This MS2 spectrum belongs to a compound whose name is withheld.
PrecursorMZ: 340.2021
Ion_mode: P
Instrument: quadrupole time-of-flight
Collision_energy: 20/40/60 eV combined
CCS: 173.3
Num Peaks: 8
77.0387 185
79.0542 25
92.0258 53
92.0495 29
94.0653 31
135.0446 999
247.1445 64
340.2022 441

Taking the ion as [M+H]+, the neutral mass is 340.2021 - 1.0073 = 339.1948 Da.
28 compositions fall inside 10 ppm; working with C20H25N3O2 (+0.4 ppm; RDBE 10).
Interpreting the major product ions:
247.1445 C14H19N2O2+, loss of C6H7N
135.0446 C8H7O2+, loss of C12H19N3; methylenedioxybenzyl or methoxybenzoyl
94.0653 C6H8N+, loss of C14H18N2O2
77.0387 C6H5+, loss of C14H21N3O2; phenyl
The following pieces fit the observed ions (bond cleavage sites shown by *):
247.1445 *N(C)CC1CCN(C(=O)c2ccccc2OC)C1
135.0446 *C(=O)c1ccccc1OC
94.0653 *Cc1cccnc1
77.0387 *c1ccccc1*
Conclusion: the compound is COc1ccccc1C(=O)N1CCC(CN(C)Cc2cccnc2)C1, formula C20H25N3O2.
